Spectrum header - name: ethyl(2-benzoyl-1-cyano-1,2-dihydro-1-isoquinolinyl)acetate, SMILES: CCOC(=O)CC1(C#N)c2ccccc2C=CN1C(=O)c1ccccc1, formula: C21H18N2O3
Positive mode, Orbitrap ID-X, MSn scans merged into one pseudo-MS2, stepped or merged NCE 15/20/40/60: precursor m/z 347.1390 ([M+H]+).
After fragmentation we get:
Tall [over 30%]: 105.033 [C7H5O+] 142.065 [C10H8N+] 115.054 320.128 [C20H18NO3+] 51.023 [C4H3+] 216.102 [C13H14NO2+] 77.038 [C6H5+] | Medium [5 to 30%]: 170.060 [C11H8NO+] 95.049 89.038 [C7H5+] 160.076 [C10H10NO+] | Short [up to 5%]: 188.071 [C11H10NO2+] 65.038 116.049 [C8H6N+] 347.139 [C21H19N2O3+] 140.049 [C10H6N+] 53.039 [C4H5+]
